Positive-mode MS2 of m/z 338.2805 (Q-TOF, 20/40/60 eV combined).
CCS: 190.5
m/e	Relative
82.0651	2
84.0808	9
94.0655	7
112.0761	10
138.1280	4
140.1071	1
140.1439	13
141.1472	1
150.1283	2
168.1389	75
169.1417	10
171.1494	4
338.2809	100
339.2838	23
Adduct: [M+H]+
Formula: C19H35N3O2
Fragments: 168.1389 C10H18NO+, 140.1439 C9H18N+, 112.0761 C6H10NO+
Name: 2-{4-[1-(2-methylpropyl)piperidine-4-carbonyl]piperazin-1-yl}cyclopentan-1-ol
Smiles: CC(C)CN1CCC(C(=O)N2CCN(C3CCCC3O)CC2)CC1
